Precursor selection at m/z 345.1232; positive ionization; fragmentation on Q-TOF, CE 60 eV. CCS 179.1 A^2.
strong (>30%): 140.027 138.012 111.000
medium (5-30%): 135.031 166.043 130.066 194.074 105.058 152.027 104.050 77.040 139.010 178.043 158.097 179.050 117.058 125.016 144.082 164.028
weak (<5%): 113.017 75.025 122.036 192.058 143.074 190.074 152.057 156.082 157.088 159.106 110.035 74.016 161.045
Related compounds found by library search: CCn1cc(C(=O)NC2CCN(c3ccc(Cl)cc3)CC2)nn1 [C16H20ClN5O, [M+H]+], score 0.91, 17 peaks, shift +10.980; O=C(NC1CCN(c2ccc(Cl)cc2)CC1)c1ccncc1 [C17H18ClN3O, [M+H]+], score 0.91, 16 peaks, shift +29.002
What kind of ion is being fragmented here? [M+H]+
Neutral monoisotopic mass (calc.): 344.1152
Candidate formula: C16H17ClN6O
Key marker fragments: 77.040 = phenyl
SMILES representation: O=c1nc(NC2CCN(c3ccc(Cl)cc3)CC2)[nH]c2[nH]ncc12
